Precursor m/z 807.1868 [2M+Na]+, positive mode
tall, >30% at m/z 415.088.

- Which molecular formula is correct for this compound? C19H15F3N2O4
- MS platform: Bruker timsTOF Pro 2
- Which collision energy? 20 eV
- Collision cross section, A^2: 272.1
